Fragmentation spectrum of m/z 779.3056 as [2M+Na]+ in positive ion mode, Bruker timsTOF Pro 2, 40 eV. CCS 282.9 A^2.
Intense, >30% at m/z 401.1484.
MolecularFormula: C22H22N2O4.
